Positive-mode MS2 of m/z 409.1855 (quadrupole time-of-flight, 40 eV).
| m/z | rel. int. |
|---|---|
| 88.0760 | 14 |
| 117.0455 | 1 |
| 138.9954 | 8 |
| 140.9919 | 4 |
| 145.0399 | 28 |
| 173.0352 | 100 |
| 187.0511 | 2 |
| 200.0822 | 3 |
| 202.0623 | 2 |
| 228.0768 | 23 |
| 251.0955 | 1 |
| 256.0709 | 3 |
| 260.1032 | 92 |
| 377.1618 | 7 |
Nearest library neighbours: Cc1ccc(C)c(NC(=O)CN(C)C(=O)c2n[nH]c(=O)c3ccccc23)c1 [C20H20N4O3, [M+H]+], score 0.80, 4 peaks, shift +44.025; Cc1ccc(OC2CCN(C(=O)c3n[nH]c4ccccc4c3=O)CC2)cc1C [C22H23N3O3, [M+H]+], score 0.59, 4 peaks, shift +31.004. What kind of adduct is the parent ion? [M+H]+. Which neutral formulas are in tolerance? C17H32F4O2S2 (+0.6 ppm), C14H28N6O6S (-2.2 ppm), C20H32ClF2O2P (-3.5 ppm), C22H24N4O4 (-3.8 ppm), C17H27F3N4O2S (-6.0 ppm); 129 CHNOPSFCl formulas within 10 ppm. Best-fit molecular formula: C22H24N4O4. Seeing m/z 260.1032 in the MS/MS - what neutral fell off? C9H11NO. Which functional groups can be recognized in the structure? amide; methoxy; benzene ring. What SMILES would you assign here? COCCN(CC(=O)Nc1cccc(C)c1C)C(=O)c1n[nH]c(=O)c2ccccc12.
